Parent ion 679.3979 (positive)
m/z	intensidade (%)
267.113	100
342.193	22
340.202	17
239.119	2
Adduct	[2M+H]+
Neutral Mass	339.1947
Formula	C20H25N3O2
Fragments	340.202 C20H26N3O2+; 267.113 C16H15N2O2+
Smiles	Cc1ccc(CC(=O)Nc2ccc(C)c(C(=O)N(C)C(C)C)c2)cn1
Instrument	Bruker timsTOF Pro 2
Collision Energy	60 eV
Ccs	251.2
